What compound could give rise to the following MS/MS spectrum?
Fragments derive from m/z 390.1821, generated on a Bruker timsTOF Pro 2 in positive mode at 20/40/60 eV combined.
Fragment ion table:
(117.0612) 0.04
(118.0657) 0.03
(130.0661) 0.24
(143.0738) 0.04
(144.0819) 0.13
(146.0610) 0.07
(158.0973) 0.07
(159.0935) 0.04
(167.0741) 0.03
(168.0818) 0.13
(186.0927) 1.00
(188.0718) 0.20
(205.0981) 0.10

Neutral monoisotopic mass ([M+H]+): 390.1821 - 1.0073 = 389.1748 Da
A 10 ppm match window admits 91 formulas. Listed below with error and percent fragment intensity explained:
C20H24FN3O4 -0.7 ppm, 98%
C23H23N3O3 +2.3 ppm, 96%
C13H24FN9O2S -2.4 ppm, 94%
C14H28N7O2PS -3.7 ppm, 94%
Tie-break: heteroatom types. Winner C23H23N3O3 (+2.3 ppm, RDBE 14); runner-up C20H24FN3O4 needs more element kinds.
Product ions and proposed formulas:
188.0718 C11H10NO2+, loss of C12H14N2O
186.0927 C12H12NO+, loss of C11H12N2O2
168.0818 C12H10N+, loss of C11H14N2O3
144.0819 C10H10N+, loss of C13H14N2O3
130.0661 C9H8N+, loss of C14H16N2O3; indolylmethyl (quinolinium)
The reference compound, O=C(CCCc1c[nH]c2ccccc12)NC(Cc1c[nH]c2ccccc12)C(=O)O, has the formula C23H23N3O3.
